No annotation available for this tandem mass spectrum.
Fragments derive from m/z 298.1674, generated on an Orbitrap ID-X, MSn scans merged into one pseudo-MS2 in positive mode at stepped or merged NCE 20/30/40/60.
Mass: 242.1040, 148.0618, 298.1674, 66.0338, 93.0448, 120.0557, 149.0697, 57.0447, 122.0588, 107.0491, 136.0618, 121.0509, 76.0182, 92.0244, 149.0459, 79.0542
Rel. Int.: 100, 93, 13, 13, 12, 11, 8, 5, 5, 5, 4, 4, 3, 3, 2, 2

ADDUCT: [M+H]+
FORMULA: C16H19N5O
SMILES: CC(C)(C)n1nc(Cc2ccccc2O)c2c(N)ncnc21
NAME: 2OH-BNPP1
